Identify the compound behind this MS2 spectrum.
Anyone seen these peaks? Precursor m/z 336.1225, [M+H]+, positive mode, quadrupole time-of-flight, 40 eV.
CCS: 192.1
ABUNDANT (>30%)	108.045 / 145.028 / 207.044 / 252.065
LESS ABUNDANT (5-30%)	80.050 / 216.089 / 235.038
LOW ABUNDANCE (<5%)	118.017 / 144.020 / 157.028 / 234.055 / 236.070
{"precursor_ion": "C15H19ClN5O2+", "formula": "C15H18ClN5O2", "name": "5-chloro-N4-{[2-(oxan-4-yloxy)pyridin-4-yl]methyl}pyrimidine-4,6-diamine", "smiles": "Nc1ncnc(NCc2ccnc(OC3CCOCC3)c2)c1Cl"}
